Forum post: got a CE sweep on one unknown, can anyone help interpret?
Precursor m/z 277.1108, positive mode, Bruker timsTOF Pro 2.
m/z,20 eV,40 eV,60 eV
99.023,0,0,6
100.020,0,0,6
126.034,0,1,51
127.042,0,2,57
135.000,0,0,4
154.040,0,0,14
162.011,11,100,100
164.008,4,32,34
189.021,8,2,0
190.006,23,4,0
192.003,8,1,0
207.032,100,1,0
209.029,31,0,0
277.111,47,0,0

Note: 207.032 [C10H8ClN2O+] is the top peak at low CE, replaced by 162.011 [C9H5ClN+] once the energy is high.
1. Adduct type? [M+H]+
2. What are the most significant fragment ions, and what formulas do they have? 207.032 C10H8ClN2O+, 190.006 C10H5ClNO+, 162.011 C9H5ClN+, 127.042 C9H5N+, 126.034 C9H4N+
3. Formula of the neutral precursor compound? C15H17ClN2O
4. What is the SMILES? c1c(C(=O)NC(C)C(C)C)nc2ccccc2c1Cl
